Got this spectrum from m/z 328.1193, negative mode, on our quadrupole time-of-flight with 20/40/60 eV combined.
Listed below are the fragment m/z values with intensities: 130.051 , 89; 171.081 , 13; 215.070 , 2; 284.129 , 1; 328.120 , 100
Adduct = [M-H]-
Formula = C18H19NO5
Smiles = O=C(O)C1CN(C(=O)CCc2ccc(-c3ccccc3)o2)CCO1
